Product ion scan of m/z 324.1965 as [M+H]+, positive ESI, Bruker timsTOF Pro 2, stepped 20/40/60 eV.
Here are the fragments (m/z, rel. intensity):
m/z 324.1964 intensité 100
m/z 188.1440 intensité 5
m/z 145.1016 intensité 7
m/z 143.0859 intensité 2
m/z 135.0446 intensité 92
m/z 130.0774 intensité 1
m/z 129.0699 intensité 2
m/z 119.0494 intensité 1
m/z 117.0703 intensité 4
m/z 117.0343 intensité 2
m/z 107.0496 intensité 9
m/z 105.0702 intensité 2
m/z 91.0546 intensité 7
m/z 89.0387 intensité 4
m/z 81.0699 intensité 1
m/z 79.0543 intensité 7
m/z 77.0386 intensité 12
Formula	C21H25NO2
Smiles	CC1(c2ccccc2)CCCN(Cc2cccc(C(=O)O)c2)CC1
Name	3-[(4-methyl-4-phenylazepan-1-yl)methyl]benzoic acid
